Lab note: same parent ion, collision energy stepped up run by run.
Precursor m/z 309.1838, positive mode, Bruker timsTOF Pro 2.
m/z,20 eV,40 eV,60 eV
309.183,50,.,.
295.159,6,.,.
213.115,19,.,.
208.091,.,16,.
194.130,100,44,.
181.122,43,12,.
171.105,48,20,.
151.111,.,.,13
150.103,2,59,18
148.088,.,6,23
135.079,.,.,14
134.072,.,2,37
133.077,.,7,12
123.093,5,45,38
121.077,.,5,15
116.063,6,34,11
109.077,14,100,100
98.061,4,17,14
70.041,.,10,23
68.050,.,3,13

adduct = [M+H]+
formula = C14H21FN6O
smiles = Cc1n[nH]c(C)c1C1COCCN1Cc1ncnn1CCF
